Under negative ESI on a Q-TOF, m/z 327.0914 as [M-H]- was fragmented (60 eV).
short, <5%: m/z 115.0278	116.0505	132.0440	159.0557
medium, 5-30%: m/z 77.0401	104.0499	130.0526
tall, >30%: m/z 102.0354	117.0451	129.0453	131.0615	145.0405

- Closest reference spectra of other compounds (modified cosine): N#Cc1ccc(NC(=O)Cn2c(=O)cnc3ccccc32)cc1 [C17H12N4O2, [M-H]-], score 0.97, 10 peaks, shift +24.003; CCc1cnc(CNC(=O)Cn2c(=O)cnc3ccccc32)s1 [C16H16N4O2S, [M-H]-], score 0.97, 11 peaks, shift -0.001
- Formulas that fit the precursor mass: C16H16N4O2S (-2.2 ppm), C16H13FN4O3 (+4.6 ppm), C7H16F4N4O6 (-5.9 ppm), C15H18ClF5 (-9.3 ppm); 72 CHNOPSFCl formulas within 10 ppm
- Empirical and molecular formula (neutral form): C16H16N4O2S
- Peak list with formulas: 145.0405 C8H5N2O-; 131.0615 C8H7N2-; 130.0526 C8H6N2-; 117.0451 C7H5N2-
- Determine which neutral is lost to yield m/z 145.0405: C8H10N2OS
- In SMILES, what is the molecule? Cc1nc(CNC(=O)Cn2c(=O)cnc3ccccc32)sc1C
- What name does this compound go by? N-[(4,5-dimethyl-1,3-thiazol-2-yl)methyl]-2-(2-oxo-1,2-dihydroquinoxalin-1-yl)acetamide
